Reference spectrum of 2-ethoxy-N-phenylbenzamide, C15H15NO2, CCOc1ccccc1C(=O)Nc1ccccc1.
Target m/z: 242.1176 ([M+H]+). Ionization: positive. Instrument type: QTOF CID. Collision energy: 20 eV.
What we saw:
below 5%: [214.0869]
5-30%: [121.0292, 131.0498, 242.1183]
above 30% of base peak: [121.0654, 149.0604]
